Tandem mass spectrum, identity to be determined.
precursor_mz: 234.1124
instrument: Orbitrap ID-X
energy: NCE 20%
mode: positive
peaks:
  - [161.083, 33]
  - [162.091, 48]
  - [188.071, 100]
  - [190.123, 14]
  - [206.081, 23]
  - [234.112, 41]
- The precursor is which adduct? [M+H]+
- Determine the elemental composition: C13H15NO3
- What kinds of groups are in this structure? ester; phenol; benzene ring; indole
- What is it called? Mecarbinate
- Proposed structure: CCOC(=O)c1c(C)n(C)c2ccc(O)cc12
